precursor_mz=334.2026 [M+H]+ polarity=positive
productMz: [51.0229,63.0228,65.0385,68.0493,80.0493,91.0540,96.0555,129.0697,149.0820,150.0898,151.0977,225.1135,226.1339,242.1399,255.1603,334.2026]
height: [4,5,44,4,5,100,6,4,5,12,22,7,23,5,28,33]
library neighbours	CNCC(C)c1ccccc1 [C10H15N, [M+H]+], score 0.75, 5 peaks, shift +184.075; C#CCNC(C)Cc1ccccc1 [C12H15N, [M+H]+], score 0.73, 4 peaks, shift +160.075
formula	C20H23N5
fragments	255.1603 C15H19N4+, 91.0540 C7H7+, 65.0385 C5H5+
diagnostic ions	91.0540 = benzyl/tropylium
groups	tertiary amine, benzene ring, pyridine, piperidine
smiles	c1ccc(Cn2cnnc2C2CCCN(Cc3ccccn3)C2)cc1
instrument	Orbitrap ID-X, MSn scans merged into one pseudo-MS2
collision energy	NCE 20/40/45/60 merged
